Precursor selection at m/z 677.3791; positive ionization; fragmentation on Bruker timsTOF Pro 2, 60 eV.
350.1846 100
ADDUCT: [2M+Na]+
FORMULA: C19H25N3O2
